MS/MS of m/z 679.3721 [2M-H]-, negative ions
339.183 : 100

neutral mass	340.1899
formula	C19H24N4O2
instrument	Bruker timsTOF Pro 2
collision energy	20 eV
ccs	257.5
